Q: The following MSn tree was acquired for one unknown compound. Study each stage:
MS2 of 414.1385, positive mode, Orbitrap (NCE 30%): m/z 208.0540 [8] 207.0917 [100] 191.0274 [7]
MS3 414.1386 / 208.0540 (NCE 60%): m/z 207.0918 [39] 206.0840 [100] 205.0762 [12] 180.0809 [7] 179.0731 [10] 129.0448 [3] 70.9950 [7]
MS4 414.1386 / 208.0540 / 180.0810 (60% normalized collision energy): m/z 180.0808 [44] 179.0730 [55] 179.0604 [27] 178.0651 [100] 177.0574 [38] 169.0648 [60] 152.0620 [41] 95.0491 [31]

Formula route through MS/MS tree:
C23H20N5OS+, minus C14H10N2 gives C9H10N3OS+
- So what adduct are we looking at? [M+H]+
- Give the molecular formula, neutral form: C23H19N5OS
- Resolved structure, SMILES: O=C(Cc1csc(-n2cccc2)n1)NC(c1ccccc1)c1nc2ccccc2[nH]1
- Exam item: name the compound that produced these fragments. N-[1H-benzimidazol-2-yl(phenyl)methyl]-2-[2-(1H-pyrrol-1-yl)-1,3-thiazol-4-yl]acetamide
